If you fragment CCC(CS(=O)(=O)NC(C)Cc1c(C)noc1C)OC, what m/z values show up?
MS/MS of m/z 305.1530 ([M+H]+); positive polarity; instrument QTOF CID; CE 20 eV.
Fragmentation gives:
[96.0812:7] [96.9955:3] [138.0918:100] [155.1182:29] [209.1654:6] [273.1275:24] [275.1258:2] [305.1536:28]
